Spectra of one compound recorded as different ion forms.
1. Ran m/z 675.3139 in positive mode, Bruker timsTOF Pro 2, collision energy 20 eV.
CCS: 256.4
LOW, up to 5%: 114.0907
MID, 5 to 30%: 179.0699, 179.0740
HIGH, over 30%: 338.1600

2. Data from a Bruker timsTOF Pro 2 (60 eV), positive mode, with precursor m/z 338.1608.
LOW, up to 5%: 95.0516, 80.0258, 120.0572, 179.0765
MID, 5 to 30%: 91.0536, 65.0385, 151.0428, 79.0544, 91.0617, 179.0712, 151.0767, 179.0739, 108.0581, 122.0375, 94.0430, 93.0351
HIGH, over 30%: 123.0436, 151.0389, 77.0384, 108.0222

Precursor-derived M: 337.1533 from 675.3139 as [2M+H]+, 337.1535 from 338.1608 as [M+H]+.
Which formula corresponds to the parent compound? C17H23NO6. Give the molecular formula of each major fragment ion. from the [2M+H]+ precursor, 338.1600 C17H24NO6+, 179.0699 C10H11O3+. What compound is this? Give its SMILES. CCOc1cc(C(=O)N(CC(=O)O)C2CCOCC2)ccc1OC.
